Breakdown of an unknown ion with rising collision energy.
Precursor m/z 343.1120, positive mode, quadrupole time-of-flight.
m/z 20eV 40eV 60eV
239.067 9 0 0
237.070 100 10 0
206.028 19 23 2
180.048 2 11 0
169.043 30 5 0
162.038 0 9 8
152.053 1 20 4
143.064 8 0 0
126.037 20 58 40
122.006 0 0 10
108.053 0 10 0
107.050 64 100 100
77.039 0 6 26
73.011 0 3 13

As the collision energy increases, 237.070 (C11H13N2O2S+) gives way to 107.050 (C7H7O+) as the dominant ion.
Which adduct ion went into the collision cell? [M+H]+
What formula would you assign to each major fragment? 237.070 C11H13N2O2S+, 206.028 C10H8NO2S+, 180.048 C9H10NOS+, 152.053 C8H10NS+, 122.006 C6H4NS+, 107.050 C7H7O+, 77.039 C6H5+, 73.011 C3H5S+
What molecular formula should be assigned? C18H18N2O3S
Proposed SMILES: CC1Sc2ccc(C(=O)N(C)Cc3ccc(O)cc3)cc2NC1=O
